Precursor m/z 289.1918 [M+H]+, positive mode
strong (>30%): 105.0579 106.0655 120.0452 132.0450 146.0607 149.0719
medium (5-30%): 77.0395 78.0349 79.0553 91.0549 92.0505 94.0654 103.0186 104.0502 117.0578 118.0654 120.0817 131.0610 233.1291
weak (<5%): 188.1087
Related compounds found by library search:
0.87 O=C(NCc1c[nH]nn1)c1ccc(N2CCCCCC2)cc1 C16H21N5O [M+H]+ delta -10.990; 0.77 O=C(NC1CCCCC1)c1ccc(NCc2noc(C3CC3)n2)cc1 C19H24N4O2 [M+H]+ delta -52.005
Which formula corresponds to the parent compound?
C17H24N2O2
The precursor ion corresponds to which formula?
C17H25N2O2+
Note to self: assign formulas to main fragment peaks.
149.0719 C8H9N2O+, 132.0450 C8H6NO+, 105.0579 C7H7N+
SMILES:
O=C(NC1CCCOC1)c1ccc(N2CCCCC2)cc1
Which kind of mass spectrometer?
Bruker timsTOF Pro 2
Energy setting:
60 eV
CCS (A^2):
180.9
